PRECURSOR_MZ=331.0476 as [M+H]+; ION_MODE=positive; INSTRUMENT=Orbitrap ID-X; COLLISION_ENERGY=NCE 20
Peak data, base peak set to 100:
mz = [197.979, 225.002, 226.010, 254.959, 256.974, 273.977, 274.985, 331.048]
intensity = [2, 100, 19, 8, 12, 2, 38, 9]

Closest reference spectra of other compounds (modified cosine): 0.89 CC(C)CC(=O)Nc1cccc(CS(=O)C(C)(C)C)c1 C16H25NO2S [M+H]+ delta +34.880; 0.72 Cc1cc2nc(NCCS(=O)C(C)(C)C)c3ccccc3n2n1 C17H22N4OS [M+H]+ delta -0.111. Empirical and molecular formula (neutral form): C13H19BrN2OS. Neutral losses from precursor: C4H8 (butene) to 274.985. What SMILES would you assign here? CC(C)(C)[S+]([O-])N1CCCC1c1cncc(Br)c1.
